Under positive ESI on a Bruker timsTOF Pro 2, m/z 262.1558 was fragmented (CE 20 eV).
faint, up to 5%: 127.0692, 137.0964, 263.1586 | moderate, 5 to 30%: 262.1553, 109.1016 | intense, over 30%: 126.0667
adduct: [M+H]+
neutral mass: 261.1477
formula: C14H19N3O2
groups: amide, pyrimidine
smiles: Cn1ccc(NC(=O)CC2CC3CCC2C3)nc1=O
